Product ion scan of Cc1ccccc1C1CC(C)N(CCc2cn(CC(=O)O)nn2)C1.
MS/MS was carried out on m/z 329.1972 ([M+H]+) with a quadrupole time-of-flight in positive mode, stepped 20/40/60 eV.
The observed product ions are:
80.0502; 3 "C5H6N+" | 82.0660; 3 "C5H8N+" | 91.0547; 4 "C7H7+" | 105.0703; 24 "C8H9+" | 115.0548; 2 "C9H7+" | 117.0703; 7 "C9H9+" | 119.0860; 4 "C9H11+" | 128.0677; 4 | 129.0704; 6 "C10H9+" | 130.0742; 4 | 131.0830; 10 | 143.0846; 2 "C11H11+" | 144.0916; 7 | 145.1009; 5 "C11H13+" | 146.0977; 5 "C10H12N+" | 159.1175; 17 "C12H15+" | 188.1440; 44 "C13H18N+" | 226.1598; 2 | 301.1919; 6 | 329.1980; 100 "C18H25N4O2+"
CCS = 183.2
